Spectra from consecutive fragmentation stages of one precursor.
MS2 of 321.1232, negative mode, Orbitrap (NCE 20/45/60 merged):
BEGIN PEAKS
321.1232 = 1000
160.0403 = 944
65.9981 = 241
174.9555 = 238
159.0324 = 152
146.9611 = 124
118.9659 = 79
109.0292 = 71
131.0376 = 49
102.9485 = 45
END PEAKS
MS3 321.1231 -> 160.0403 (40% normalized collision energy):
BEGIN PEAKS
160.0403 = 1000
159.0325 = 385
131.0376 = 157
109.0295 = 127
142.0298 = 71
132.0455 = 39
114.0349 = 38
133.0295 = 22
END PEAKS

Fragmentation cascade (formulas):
C19H17N2O3- -(C10H11NO)-> C9H6NO2-
Adduct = [M-H]-
Formula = C19H18N2O3
Smiles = N#CC(=Cc1ccc(O)c(O)c1)C(=O)NCCCc1ccccc1
Name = TYRPHOSTIN AG 555
